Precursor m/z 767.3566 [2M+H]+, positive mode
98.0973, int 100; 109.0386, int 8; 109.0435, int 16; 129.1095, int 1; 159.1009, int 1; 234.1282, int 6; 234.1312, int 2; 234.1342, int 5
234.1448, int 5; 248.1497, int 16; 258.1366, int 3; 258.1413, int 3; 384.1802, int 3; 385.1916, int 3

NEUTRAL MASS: 383.1758
FORMULA: C20H22FN5O2
SMILES: Cn1cc(-c2nc(C3CCCCCN3C(=O)Cc3ccccc3F)no2)cn1
NAME: 2-(2-fluorophenyl)-1-{2-[5-(1-methyl-1H-pyrazol-4-yl)-1,2,4-oxadiazol-3-yl]azepan-1-yl}ethan-1-one
INSTRUMENT: Bruker timsTOF Pro 2
COLLISION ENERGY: 60 eV
